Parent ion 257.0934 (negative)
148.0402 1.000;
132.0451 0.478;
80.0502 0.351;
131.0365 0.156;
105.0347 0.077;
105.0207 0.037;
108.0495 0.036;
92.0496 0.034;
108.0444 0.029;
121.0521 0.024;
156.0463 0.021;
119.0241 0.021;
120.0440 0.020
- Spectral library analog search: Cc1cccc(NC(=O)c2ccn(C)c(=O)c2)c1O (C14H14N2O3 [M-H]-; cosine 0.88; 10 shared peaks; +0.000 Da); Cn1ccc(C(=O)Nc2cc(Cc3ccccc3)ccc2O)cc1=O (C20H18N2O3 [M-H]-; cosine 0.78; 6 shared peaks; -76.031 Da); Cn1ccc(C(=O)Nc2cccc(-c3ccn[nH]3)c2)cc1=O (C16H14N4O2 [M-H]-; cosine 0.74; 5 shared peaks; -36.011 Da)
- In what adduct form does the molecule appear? [M-H]-
- Give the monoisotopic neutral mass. 258.1004
- Formula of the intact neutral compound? C14H14N2O3
- Precursor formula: C14H13N2O3-
- Main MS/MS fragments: 148.0402 C8H6NO2-; 132.0451 C8H6NO-; 131.0365 C8H5NO-; 105.0347 C7H5O-; 105.0207 C6H3NO-; 92.0496 C6H6N-; 80.0502 C5H6N-
- Enter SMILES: c1cc(O)c(NC(=O)c2ccn(C)c(=O)c2)cc1C
- Which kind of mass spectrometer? Bruker timsTOF Pro 2
- Which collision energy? 60 eV
- CCS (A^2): 161.9
